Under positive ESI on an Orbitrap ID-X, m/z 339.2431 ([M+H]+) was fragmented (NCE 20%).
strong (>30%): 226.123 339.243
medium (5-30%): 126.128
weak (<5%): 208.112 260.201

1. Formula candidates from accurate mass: C22H30N2O (0.0 ppm), C12H28F2N8O (+1.2 ppm), C14H34N4O3S (+2.0 ppm), C15H27FN8 (+4.6 ppm); 8 CHNOPSFCl formulas within 5 ppm
2. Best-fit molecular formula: C22H30N2O
3. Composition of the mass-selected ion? C22H31N2O+
4. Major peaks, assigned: 260.201 C17H26NO+; 226.123 C15H16NO+; 208.112 C15H14N+; 126.128 C8H16N+
5. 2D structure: CC1CCCC(C)N1CCCC(O)(c1ccccc1)c1ccccn1
6. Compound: Pirmenol
